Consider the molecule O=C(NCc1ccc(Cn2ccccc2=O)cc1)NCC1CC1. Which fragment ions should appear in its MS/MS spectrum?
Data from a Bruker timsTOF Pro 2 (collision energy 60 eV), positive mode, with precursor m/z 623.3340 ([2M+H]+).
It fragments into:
>30% | 120.0816 [C8H10N+] / 217.1336
5-30% | 72.0815 [C4H10N+] / 91.0546 [C7H7+] / 93.0712 [C7H9+] / 119.0737 [C8H9N+] / 146.0612 [C9H8NO+] / 163.0893 [C9H11N2O+] / 174.1269 / 198.0920
<5% | 175.0899 [C10H11N2O+]
CCS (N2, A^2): 237.5
